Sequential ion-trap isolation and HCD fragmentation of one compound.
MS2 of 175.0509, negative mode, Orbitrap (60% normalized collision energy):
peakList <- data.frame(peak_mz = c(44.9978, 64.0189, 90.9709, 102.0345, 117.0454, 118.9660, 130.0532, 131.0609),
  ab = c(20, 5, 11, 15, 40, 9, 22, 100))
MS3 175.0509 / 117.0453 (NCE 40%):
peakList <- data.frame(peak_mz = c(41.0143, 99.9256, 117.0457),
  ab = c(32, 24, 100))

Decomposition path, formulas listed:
C9H7N2O2-, minus C2H2O2 gives C7H5N2-
{"adduct": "[M-H]-", "formula": "C9H8N2O2", "name": "2-(1H-indazol-3-yl)acetic acid", "smiles": "O=C(O)Cc1[nH]nc2ccccc12"}
